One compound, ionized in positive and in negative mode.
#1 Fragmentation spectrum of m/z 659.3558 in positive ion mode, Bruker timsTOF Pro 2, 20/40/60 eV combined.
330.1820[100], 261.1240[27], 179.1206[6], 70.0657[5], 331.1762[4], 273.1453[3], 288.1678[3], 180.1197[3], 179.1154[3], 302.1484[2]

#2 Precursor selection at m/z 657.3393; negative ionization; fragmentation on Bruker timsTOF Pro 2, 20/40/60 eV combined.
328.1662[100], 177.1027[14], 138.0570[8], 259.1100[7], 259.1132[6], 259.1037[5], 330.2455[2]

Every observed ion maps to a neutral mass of 329.1743 from 659.3558 as [2M+H]+, 329.1733 from 657.3393 as [2M-H]-.
Formula	C18H23N3O3
Fragments	from the [2M+H]+ precursor, 330.1820 C18H24N3O3+; 261.1240 C14H17N2O3+; 70.0657 C4H8N+
Name	1-cyclopropyl-N-(3-acetamido-2,4-dimethylphenyl)-5-oxopyrrolidine-3-carboxamide
Smiles	CC(=O)Nc1c(C)ccc(NC(=O)C2CC(=O)N(C3CC3)C2)c1C
